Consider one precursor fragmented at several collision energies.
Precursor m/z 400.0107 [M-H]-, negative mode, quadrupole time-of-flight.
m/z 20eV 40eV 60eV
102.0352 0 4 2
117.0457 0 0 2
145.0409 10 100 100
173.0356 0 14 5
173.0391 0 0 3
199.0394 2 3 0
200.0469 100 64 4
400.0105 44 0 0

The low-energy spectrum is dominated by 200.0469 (C10H6N3O2-), the high-energy spectrum by 145.0409 (C8H5N2O-).
Formula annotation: C18H13BrFN3O2. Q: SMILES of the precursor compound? O=C(NC1CC1c1ccc(Br)c(F)c1)c1n[nH]c(=O)c2ccccc12. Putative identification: N-[(1R,2S)-2-(4-bromo-3-fluorophenyl)cyclopropyl]-4-oxo-3,4-dihydrophthalazine-1-carboxamide.
